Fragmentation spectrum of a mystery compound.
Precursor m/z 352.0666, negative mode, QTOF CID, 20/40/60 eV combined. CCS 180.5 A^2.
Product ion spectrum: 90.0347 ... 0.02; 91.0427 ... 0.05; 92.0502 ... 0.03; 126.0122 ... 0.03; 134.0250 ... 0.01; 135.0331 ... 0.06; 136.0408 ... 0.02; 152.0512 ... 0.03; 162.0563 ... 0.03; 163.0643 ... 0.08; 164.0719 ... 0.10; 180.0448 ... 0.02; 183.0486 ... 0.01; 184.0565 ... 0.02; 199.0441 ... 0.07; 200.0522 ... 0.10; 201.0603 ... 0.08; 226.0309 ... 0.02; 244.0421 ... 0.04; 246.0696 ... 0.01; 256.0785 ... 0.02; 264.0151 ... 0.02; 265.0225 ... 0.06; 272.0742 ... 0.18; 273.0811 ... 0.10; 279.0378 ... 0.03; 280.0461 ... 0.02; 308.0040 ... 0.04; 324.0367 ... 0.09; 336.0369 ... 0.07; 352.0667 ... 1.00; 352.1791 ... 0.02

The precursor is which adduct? [M-H]-
Which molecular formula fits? C16H16FNO5S
Q: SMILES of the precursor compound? CCOC(=O)c1ccc(NS(=O)(=O)c2cc(F)ccc2OC)cc1
